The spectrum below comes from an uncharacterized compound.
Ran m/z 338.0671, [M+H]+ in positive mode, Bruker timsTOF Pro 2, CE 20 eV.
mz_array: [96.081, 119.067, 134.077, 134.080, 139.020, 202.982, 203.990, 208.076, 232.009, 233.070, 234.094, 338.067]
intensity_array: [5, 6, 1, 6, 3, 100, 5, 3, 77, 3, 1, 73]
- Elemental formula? C13H14F3NO4S
- Compound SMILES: CC1(CC(F)F)CN(S(=O)(=O)c2ccc(C(=O)O)cc2F)C1
